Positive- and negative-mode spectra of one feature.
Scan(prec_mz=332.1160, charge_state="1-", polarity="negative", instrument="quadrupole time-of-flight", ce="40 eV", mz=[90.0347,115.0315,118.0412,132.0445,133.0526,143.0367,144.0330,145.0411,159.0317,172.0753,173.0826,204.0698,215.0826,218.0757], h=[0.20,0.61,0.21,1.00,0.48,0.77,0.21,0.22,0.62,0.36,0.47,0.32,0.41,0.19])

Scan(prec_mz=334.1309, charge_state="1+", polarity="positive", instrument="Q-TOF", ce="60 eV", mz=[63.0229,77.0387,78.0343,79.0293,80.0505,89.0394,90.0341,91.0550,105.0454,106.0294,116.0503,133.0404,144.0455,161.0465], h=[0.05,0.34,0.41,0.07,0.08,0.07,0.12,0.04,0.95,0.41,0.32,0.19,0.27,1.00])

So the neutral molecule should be 333.1233 from 332.1160 as [M-H]-; 333.1236 from 334.1309 as [M+H]+.
{"formula": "C18H15N5O2", "fragments": "from the [M+H]+ precursor, 161.0465 C7H5N4O+; 106.0294 C6H4NO+; 105.0454 C6H5N2+; 78.0343 C5H4N+; 77.0387 C6H5+", "smiles": "CCc1onc(-c2ccccc2)c1C(=O)Nc1ccc2[nH]nnc2c1"}
